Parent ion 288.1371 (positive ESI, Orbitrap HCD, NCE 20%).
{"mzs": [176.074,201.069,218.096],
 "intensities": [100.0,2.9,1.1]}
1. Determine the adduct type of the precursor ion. [M+H]+
2. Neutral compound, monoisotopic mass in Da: 287.1304
3. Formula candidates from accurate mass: C11H23ClFNO4 (-0.5 ppm), C13H14FN7 (+1.2 ppm), C12H21N3O3S (-1.9 ppm); 14 CHNOPSFCl formulas within 5 ppm
4. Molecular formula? C12H21N3O3S
5. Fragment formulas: 176.074 C7H14NO2S+
6. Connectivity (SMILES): CCCc1nc(CN(CC)C2CCS(=O)(=O)C2)no1
